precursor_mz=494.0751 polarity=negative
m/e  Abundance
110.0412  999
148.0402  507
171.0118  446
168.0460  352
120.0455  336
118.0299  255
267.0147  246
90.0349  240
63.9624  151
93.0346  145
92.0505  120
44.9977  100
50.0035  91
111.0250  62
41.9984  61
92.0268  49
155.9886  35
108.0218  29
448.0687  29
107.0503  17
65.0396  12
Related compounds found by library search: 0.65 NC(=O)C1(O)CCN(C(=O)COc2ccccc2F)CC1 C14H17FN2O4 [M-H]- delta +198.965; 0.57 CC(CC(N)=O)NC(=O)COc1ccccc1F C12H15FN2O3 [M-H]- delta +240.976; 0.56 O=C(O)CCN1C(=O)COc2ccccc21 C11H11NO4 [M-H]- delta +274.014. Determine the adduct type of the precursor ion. [M+HCOO]-. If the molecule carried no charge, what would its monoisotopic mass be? 449.0767. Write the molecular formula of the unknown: C21H20FNO5S2. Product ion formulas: 267.0147 C12H11O3S2-, 171.0118 C7H7O3S-, 148.0402 C8H6NO2-, 120.0455 C7H6NO-, 118.0299 C7H4NO-. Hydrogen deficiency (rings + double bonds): 12. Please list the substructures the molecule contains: amide, sulfone, methoxy, benzene ring, thiophene, aryl fluoride. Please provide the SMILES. COc1ccc(S(=O)(=O)C(CNC(=O)COc2ccccc2F)c2cccs2)cc1. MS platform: Orbitrap ID-X, MSn scans merged into one pseudo-MS2. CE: merged NCE 15/20/40/60.
